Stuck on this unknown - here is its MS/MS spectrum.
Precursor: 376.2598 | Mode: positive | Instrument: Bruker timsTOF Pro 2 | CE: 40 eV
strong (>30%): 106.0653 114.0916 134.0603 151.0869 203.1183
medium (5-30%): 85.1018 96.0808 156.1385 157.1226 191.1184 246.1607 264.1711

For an [M+H]+ ion, the uncharged species has mass 376.2598 - 1.0073 = 375.2525 Da.
The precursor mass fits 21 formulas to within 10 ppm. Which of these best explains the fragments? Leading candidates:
C21H33N3O3 +0.9 ppm, 94%
C14H33N9OS -0.9 ppm, 56%
C15H34N7O2P +3.6 ppm, 54%
C17H29N9O +8.0 ppm, 85%
C26H33NO -9.8 ppm, 55%
Fragments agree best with C21H33N3O3, which has 7 rings plus double bonds and a +0.9 ppm error.
Consistent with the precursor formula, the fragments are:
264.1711 C14H22N3O2+, loss of C7H12O
203.1183 C12H15N2O+, loss of C9H19NO2
191.1184 C11H15N2O+, loss of C10H19NO2
157.1226 C9H17O2+, loss of C12H17N3O
151.0869 C8H11N2O+, loss of C13H23NO2
134.0603 C8H8NO+, loss of C13H26N2O2
114.0916 C6H12NO+, loss of C15H22N2O2
106.0653 C7H8N+, loss of C14H26N2O3
85.1018 C6H13+, loss of C15H21N3O3
Name: N-{[4-(2-ethylpentanoyl)-2-methylmorpholin-2-yl]methyl}-5,6-dimethylpyridine-2-carboxamide; Formula: C21H33N3O3; SMILES: CCCC(CC)C(=O)N1CCOC(C)(CNC(=O)c2ccc(C)c(C)n2)C1
